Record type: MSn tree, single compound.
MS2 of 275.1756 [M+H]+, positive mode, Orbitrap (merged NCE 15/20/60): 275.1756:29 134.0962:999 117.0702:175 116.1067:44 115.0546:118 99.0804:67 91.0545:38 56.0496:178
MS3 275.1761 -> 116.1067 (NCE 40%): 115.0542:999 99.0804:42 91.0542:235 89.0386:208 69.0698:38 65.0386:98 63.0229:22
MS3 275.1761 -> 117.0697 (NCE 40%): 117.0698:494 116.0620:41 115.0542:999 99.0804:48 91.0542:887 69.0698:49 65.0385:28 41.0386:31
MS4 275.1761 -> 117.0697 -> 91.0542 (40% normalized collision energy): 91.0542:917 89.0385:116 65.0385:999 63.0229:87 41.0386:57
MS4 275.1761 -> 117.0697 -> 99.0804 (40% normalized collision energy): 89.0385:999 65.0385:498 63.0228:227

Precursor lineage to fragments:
C16H23N2O2+ -(C10H9NO)-> C6H14NO+
C16H23N2O2+ -(C7H14N2O2)-> C9H9+ -(C2H2)-> C7H7+
FORMULA: C16H22N2O2
SMILES: O=C(NCC1CCOCC1)NC1(c2ccccc2)CC1
